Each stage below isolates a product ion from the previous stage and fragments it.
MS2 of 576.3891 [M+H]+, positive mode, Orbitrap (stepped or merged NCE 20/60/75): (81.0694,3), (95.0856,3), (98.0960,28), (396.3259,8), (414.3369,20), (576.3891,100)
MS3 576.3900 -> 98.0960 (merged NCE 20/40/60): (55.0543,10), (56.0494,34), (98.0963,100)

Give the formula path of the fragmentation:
C33H54NO7+ -(C27H42O7)-> C6H12N+
{"formula": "C33H53NO7", "smiles": "CC1CCC2C(C)C3CCC4C(CC5C4CC(=O)C4CCC(OC6OC(CO)C(O)C(O)C6O)CC45C)C3CN2C1", "name": "6-oxocevan-2-yl hexopyranoside", "main_family": "Liliaceae"}
